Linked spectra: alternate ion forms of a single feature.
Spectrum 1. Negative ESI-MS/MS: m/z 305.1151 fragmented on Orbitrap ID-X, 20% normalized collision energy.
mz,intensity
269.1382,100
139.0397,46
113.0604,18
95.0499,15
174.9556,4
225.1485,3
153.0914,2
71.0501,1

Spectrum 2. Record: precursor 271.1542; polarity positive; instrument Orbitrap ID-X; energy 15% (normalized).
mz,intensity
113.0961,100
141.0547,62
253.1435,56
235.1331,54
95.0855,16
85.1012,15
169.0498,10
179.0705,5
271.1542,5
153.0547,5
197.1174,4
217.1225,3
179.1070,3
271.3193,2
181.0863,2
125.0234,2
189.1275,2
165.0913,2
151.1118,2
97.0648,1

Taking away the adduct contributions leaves 270.1457 from 305.1151 as [M+Cl]-, 270.1469 from 271.1542 as [M+H]+.
Question: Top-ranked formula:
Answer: C14H22O5
Question: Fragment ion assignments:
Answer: from the [M+H]+ precursor, 253.1435 C14H21O4+, 235.1331 C14H19O3+, 141.0547 C7H9O3+, 113.0961 C7H13O+, 95.0855 C7H11+
Question: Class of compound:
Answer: Pyranones and derivatives
Question: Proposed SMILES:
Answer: Cc1c(O)cc(CC(O)C(C)C(O)C(C)C)oc1=O
